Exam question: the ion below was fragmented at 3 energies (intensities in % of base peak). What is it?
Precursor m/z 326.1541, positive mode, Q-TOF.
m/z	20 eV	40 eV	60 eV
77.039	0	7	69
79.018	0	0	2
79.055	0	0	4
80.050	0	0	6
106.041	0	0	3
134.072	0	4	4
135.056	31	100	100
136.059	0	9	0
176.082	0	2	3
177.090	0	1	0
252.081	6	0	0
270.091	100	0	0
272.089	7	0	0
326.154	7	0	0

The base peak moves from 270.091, C11H16N3O3S+, at the lowest energy to 135.056, C7H7N2O+, at the highest.
Anyone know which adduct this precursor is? [M+H]+. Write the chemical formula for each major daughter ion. 270.091 C11H16N3O3S+, 135.056 C7H7N2O+. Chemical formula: C15H23N3O3S. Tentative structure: CC(C)(C)n1nc(C2CC2)cc1C(=O)NC1CCS(=O)(=O)C1.
